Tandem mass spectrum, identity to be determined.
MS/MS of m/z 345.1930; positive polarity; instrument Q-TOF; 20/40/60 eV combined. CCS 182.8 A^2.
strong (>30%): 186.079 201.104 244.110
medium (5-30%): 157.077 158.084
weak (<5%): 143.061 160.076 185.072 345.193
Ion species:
[M+H]+
Which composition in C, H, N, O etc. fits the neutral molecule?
C18H24N4O3
Q: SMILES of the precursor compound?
COc1cccc(C(NC(=O)N2CCOCC2C)c2nccn2C)c1
